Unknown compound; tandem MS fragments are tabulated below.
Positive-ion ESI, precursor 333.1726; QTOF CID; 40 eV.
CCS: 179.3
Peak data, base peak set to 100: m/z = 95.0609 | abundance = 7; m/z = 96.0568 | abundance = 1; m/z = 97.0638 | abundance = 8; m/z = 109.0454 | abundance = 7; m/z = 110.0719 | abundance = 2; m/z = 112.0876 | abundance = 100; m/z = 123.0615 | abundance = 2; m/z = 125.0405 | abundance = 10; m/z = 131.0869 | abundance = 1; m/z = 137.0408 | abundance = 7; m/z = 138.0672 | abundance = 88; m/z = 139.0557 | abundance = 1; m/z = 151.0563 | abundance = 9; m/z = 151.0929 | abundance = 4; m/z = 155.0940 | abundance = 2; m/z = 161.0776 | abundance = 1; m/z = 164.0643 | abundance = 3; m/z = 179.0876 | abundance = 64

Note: [M+H]+ assumed; M = 333.1726 - 1.0073 = 332.1653 Da.
40 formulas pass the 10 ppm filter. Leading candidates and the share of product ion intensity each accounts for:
C17H21FN4O2 +1.4 ppm, 100%
C17H24N4OS -5.3 ppm, 100%
C10H18F2N10O +6.1 ppm, 100%
C13H17FN10 +9.5 ppm, 100%
Both C17H21FN4O2 and C13H17FN10 annotate the same product ions, yet the formula is C17H21FN4O2 (+1.4 ppm, RDBE 9).
What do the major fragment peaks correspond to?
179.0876 C11H12FO+, loss of C6H10N4O
151.0563 C9H8FO+, loss of C8H14N4O
137.0408 C8H6FO+, loss of C9H16N4O
125.0405 C7H6FO+, loss of C10H16N4O
112.0876 C5H10N3+, loss of C12H12FNO2
109.0454 C7H6F+, loss of C10H16N4O2; fluorobenzyl
97.0638 C6H9O+, loss of C11H13FN4O
Fragment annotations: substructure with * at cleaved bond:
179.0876 *C1CC(C)(C)Oc2cc(F)ccc21
151.0563 *c1ccc(F)cc1OC(*)(C)C
112.0876 *Nc1cc(C)nn1C
Identified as Fc1ccc2c(c1)OC(C)(C)CC2NC(=O)Nc1cc(C)nn1C (molecular formula C17H21FN4O2).
